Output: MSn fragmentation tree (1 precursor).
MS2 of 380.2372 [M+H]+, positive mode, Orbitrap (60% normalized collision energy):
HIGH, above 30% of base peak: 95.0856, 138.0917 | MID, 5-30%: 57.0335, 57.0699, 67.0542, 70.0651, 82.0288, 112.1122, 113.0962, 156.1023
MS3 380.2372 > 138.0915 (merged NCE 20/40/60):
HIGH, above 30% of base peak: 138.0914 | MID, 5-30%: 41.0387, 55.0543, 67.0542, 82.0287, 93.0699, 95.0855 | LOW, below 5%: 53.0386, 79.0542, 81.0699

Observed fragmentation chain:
C20H34N3O2S+ -(C12H22N2OS)-> C8H12NO+
{"formula": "C20H33N3O2S", "smiles": "C1N(C(=O)NCC(c2cccs2)N2CCC(C)CC2)CCC(O)C1(C)C"}
